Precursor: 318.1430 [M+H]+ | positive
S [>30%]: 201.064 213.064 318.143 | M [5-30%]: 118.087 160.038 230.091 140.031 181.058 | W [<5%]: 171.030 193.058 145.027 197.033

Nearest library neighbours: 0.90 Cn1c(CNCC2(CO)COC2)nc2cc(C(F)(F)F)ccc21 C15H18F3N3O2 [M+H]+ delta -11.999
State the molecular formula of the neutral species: C14H18F3N3O2
Identify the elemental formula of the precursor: C14H19F3N3O2+
What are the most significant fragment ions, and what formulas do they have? 230.091 C10H11F3N3+; 213.064 C10H8F3N2+; 201.064 C9H8F3N2+; 181.058 C9H7F2N2+; 118.087 C5H12NO2+
Connectivity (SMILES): Cn1c(CNC(C)(CO)CO)nc2cc(C(F)(F)F)ccc21
Instrument: Bruker timsTOF Pro 2
Energy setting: stepped 20/40/60 eV
Collision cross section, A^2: 171.0
